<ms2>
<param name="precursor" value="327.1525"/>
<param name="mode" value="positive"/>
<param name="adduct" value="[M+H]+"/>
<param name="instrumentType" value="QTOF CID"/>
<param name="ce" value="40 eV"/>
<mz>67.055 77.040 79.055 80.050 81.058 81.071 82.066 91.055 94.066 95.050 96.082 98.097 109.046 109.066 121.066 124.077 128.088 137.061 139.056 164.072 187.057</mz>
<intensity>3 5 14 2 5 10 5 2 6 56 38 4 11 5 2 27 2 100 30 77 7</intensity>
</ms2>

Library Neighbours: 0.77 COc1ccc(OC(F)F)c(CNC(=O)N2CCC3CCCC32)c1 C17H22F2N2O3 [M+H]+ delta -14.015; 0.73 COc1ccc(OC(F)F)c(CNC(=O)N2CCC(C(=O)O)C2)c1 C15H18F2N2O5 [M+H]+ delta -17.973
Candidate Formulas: C11H26N4O3S2 (+1.8 ppm), C16H20F2N2O3 (+3.1 ppm), C9H23N6O5P (-4.7 ppm), C11H19ClN10 (-9.3 ppm); 43 CHNOPSFCl formulas within 10 ppm
Formula: C16H20F2N2O3
Groups: methoxy; urea; benzene ring
Name: N-{[2-(difluoromethoxy)-5-methoxyphenyl]methyl}-4-methylidenepiperidine-1-carboxamide
Smiles: C=C1CCN(C(=O)NCc2cc(OC)ccc2OC(F)F)CC1
